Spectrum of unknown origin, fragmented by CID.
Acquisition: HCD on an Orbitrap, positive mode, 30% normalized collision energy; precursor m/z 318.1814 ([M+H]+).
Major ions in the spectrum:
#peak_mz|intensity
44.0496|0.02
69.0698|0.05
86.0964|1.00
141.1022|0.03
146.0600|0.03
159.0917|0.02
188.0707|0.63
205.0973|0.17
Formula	C17H23N3O3
Class	Organic acids and derivatives > Carboxylic acids and derivatives > Amino acids, peptides, and analogues
Name	isoleucyltryptophan
Smiles	c1ccc2c(CC(NC(=O)C(N)C(C)CC)C(=O)O)c[nH]c2c1
